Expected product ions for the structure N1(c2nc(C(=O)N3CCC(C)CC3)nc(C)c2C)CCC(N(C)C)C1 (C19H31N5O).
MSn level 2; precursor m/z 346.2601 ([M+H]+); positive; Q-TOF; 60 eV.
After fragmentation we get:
strong (>30%): 93.045 134.073 146.073 162.103 174.103 189.114 203.130 204.137
